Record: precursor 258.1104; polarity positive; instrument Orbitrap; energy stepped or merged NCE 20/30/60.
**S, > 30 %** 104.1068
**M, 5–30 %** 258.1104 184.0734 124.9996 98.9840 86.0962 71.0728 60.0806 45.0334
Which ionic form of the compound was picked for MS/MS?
[M]+
Which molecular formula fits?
C8H21NO6P+
Top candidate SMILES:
C[N+](C)(C)CCOP(=O)(O)OCC(O)CO
Known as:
Choline Alfoscerate
It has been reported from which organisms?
Homo sapiens, Caenorhabditis elegans
